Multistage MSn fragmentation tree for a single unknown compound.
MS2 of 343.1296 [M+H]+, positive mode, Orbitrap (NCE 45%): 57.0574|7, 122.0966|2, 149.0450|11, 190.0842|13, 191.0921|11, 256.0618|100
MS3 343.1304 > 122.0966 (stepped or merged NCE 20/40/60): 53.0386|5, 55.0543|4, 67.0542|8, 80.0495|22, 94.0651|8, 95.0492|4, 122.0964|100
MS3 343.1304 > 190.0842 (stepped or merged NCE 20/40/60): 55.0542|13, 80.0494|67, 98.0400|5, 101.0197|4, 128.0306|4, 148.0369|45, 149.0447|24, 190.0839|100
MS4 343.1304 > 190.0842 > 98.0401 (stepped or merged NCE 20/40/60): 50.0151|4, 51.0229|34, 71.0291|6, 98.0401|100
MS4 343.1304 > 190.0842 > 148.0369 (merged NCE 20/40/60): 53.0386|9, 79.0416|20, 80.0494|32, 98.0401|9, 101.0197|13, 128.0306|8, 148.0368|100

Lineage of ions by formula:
C13H22F3N2O3S+ -(C4H11NO3S)-> C9H11F3N+ -(C3H6)-> C6H5F3N+
FORMULA	C13H21F3N2O3S
SMILES	CC(C)NC(=O)CN1CC2C(C(F)(F)F)(CCCS2(=O)=O)C1
